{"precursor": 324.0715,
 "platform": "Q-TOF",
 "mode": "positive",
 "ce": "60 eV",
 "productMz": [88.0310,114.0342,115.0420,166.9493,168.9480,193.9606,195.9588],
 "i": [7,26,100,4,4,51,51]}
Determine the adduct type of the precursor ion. [M+H]+. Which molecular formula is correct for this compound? C14H18BrN3O. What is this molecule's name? 2-{[(2-bromo-4-cyanophenyl)methyl]amino}-3-methylpentanamide. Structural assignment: c1(Br)cc(C#N)ccc1CNC(C(N)=O)C(C)CC.
